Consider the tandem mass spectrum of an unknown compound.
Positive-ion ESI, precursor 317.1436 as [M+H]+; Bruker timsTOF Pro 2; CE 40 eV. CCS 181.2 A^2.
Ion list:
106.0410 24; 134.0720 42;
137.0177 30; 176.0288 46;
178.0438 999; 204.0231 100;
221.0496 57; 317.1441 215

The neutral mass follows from [M+H]+ as 317.1436 - 1.0073 = 316.1363 Da.
43 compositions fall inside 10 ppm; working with C16H20N4OS (+1.7 ppm; RDBE 9).
Fragment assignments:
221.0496 C9H9N4OS+, loss of C7H12
204.0231 C9H6N3OS+, loss of C7H15N
178.0438 C8H8N3S+, loss of C8H13NO
176.0288 C8H6N3S+, loss of C8H15NO
Taken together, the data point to Cc1nc(-c2ncccn2)sc1C(=O)NCC1CCCCC1 (C16H20N4OS).
